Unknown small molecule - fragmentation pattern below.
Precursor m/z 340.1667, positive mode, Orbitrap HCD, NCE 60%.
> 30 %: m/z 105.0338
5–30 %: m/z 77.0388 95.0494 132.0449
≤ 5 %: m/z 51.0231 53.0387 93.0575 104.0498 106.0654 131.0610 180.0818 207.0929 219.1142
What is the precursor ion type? [M+H]+. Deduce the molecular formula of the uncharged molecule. C19H21N3O3. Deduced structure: O=C(NC(Cc1cccnc1)C(=O)NC1CCOC1)c1ccccc1.
